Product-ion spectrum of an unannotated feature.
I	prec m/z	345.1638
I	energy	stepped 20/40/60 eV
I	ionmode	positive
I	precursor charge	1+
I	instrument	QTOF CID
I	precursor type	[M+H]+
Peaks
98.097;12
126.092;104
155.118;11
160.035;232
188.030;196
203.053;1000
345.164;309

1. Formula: C19H24N2O2S
2. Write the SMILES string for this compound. COc1ccc(-c2ccc(CNC(=O)C3CCN(C)CC3)s2)cc1
